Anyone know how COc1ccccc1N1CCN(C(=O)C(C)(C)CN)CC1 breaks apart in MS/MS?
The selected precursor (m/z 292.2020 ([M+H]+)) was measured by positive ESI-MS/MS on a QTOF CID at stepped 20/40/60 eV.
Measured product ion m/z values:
- MAJOR, above 30% of base peak: 275.176 [C16H23N2O2+], 193.135 [C11H17N2O+]
- MODERATE, 5-30%: 292.203 [C16H26N3O2+], 150.092 [C9H12NO+], 121.054 [C7H7NO+], 120.045 [C7H6NO+], 118.066 [C8H8N+]
- MINOR, below 5%: 244.158 [C15H20N2O+], 191.118 [C11H15N2O+], 148.077 [C9H10NO+], 136.076 [C8H10NO+], 134.061 [C8H8NO+]
